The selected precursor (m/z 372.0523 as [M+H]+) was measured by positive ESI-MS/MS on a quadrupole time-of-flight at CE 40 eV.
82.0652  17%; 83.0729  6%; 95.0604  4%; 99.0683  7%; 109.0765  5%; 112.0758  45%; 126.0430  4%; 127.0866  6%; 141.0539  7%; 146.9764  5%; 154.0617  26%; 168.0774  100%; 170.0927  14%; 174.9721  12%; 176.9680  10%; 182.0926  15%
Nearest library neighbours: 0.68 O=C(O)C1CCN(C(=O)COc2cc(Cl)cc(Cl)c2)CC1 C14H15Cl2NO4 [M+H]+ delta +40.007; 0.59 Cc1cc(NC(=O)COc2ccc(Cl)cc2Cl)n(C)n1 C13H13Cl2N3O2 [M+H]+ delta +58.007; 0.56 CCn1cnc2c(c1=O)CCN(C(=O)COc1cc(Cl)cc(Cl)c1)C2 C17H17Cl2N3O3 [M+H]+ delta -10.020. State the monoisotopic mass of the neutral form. 371.0440. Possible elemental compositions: C15H15Cl2N3O4 (+2.9 ppm), C15H14FNO7S (-6.7 ppm), C12H14F4N3O2PS (-8.1 ppm), C8H20Cl2N3O7P (+9.2 ppm); 153 CHNOPSFCl formulas within 10 ppm. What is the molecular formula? C15H15Cl2N3O4. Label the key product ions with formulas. 168.0774 C7H10N3O2+, 154.0617 C6H8N3O2+, 112.0758 C6H10NO+. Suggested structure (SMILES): O=C(COc1ccc(Cl)cc1Cl)N1CCC(c2n[nH]c(=O)o2)CC1.
